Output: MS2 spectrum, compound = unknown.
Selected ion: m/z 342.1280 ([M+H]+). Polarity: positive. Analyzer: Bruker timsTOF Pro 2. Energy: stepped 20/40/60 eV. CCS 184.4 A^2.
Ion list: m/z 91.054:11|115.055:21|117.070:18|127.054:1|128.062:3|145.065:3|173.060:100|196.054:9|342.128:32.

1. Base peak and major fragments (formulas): 173.060 C11H9O2+; 117.070 C9H9+; 115.055 C9H7+
2. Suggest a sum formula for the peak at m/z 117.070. C9H9+
3. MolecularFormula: C18H19N3O2S
4. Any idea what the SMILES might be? Cc1c(C(=O)N2CCN(c3nccs3)CC2)oc2c(C)cccc12
